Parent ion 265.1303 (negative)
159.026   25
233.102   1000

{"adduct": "[M-H]-", "formula": "C12H18N4O3", "precursor_ion": "C12H17N4O3-", "smiles": "O(C)C1CCCN(C(=O)Nc2ccnc(OC)n2)C1", "instrument": "Bruker timsTOF Pro 2", "collision_energy": "20 eV", "ccs": "165.1"}
